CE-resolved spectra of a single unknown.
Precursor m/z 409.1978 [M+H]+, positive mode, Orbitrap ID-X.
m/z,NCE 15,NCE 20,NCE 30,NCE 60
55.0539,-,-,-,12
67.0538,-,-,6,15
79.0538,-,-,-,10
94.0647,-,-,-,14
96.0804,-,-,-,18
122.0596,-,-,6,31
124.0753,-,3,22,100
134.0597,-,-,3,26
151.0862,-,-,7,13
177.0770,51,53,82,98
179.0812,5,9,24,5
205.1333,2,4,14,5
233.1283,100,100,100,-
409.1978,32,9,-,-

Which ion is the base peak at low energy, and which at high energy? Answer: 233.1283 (C13H17N2O2+) and 124.0753 (C7H10NO+), respectively.
Question: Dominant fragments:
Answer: 233.1283 C13H17N2O2+; 205.1333 C12H17N2O+; 179.0812 C9H11N2O2+; 177.0770 C8H9N4O+; 151.0862 C8H11N2O+; 134.0597 C8H8NO+; 124.0753 C7H10NO+; 122.0596 C7H8NO+
Question: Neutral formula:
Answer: C21H24N6O3
Question: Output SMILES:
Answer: c1(-c2cnn(C)c2)cnc(OC2CCN(C(=O)c3noc4c3CCCC4)CC2)nc1
